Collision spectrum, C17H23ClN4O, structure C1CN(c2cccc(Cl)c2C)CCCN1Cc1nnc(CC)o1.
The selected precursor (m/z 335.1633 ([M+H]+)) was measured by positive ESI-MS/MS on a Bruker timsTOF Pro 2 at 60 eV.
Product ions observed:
117.058 | 100% (C8H7N+); 125.016 | 35% (C7H6Cl+); 130.066 | 16% (C9H8N+); 131.073 | 15% (C9H9N+); 144.081 | 50% (C10H10N+); 145.089 | 25% (C10H11N+); 152.027 | 25% (C8H7ClN+); 154.043 | 15% (C8H9ClN+); 157.089 | 19% (C11H11N+); 158.096 | 12% (C11H12N+); 180.058 | 13% (C10H11ClN+); 194.074 | 28% (C11H13ClN+)
